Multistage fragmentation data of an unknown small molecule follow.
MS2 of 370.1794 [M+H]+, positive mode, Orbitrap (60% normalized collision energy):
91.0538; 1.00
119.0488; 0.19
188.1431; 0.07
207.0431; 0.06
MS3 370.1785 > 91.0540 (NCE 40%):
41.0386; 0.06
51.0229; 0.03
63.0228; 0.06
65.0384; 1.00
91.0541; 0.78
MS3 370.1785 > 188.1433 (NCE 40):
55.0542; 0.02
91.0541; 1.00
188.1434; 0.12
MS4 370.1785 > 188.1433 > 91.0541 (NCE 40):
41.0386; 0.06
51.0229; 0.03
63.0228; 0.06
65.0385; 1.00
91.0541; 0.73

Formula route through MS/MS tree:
C20H25ClN5+ -(C13H18ClN5)-> C7H7+
C20H25ClN5+ -(C7H7ClN4)-> C13H18N+ -(C6H11N)-> C7H7+
Empirical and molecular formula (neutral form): C20H24ClN5. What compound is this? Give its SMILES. C1(N(C)c2nc(Cl)nc3[nH]ccc23)CN(Cc2ccccc2)CCC1C.
